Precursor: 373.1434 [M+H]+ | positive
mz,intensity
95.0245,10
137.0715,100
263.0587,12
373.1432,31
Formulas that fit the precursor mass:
C19H21ClN4O2 (+2.2 ppm), C9H22ClFN10OS (-2.7 ppm), C13H22F6O5 (-2.7 ppm), C12H15F3N10O (-5.7 ppm), C22H17FN4O (-6.8 ppm); 107 CHNOPSFCl formulas within 10 ppm
Elemental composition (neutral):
C19H21ClN4O2
What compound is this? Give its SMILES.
n1c(C2CCN(C(=O)c3cnn(C(C)C)c3)CC2)oc2ccc(Cl)cc12
Which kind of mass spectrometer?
Bruker timsTOF Pro 2
CE:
20 eV
Collision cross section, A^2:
192.8
